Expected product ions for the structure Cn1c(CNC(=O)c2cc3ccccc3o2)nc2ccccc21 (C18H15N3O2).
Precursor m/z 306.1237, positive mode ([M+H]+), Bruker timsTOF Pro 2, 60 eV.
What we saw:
* 77.0385 | 25.1 C6H5+
* 89.0387 | 26.2 C7H5+
* 91.0547 | 9.0 C7H7+
* 92.0498 | 16.0
* 102.0341 | 5.3 C7H4N+
* 103.0420 | 19.4
* 104.0493 | 9.8
* 116.0499 | 6.6 C8H6N+
* 117.0577 | 10.5 C8H7N+
* 118.0655 | 12.8 C8H8N+
* 119.0616 | 7.3 C7H7N2+
* 128.0497 | 16.7 C9H6N+
* 129.0464 | 11.2 C8H5N2+
* 130.0516 | 8.3 C8H6N2+
* 145.0288 | 19.3 C9H5O2+
* 145.0766 | 100.0 C9H9N2+
